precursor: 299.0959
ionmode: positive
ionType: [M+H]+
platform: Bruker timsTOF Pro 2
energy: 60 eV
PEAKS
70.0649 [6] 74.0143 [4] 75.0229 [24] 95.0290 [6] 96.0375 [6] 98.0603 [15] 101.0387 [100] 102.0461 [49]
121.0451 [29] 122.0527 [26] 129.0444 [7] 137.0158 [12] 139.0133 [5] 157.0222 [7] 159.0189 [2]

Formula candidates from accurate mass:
C14H16ClFN2O2 (+0.6 ppm), C10H17F2N2O4P (-2.6 ppm), C10H14F4N4S (+3.7 ppm), C11H16F2O7 (+7.4 ppm); 43 CHNOPSFCl formulas within 10 ppm
Which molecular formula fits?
C14H16ClFN2O2
For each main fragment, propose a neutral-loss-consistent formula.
121.0451 C8H6F+, 102.0461 C8H6+, 101.0387 C8H5+
Proposed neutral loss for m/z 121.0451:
C6H11ClN2O2
Total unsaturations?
7
Structure, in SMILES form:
CC(NC(=O)C1CCCC(=O)N1)c1cccc(Cl)c1F
Exam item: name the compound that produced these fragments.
(2R)-N-[(1R)-1-(3-chloro-2-fluorophenyl)ethyl]-6-oxopiperidine-2-carboxamide
